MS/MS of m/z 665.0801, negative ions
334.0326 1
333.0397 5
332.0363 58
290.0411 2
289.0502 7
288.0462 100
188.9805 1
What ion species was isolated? [2M-H]-. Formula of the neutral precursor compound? C13H16ClNO5S. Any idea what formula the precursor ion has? C26H31Cl2N2O10S2-. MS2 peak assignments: 332.0363 C13H15ClNO5S-, 288.0462 C12H15ClNO3S-. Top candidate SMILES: Cc1cc(Cl)ccc1S(=O)(=O)N1CCOCC1CC(=O)O. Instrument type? Bruker timsTOF Pro 2. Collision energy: stepped 20/40/60 eV. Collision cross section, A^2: 230.8.
